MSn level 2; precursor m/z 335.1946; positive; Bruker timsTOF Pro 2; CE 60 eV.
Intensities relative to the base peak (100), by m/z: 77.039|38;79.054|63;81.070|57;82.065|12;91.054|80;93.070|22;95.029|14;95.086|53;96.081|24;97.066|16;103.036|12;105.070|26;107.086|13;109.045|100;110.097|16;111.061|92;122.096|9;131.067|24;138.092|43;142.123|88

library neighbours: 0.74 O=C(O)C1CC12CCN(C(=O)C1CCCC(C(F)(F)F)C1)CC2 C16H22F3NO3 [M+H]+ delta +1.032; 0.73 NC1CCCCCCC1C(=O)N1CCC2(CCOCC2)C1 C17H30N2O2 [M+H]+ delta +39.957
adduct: [M+H]+
formula: C16H25F3N2O2
fragments: 142.123 C8H16NO+; 111.061 C7H8F+; 109.045 C7H6F+
groups: urea; pyrrolidine; trifluoromethyl
smiles: O=C(NC1CCCC(C(F)(F)F)C1)N1CCC2(CCOCC2)C1
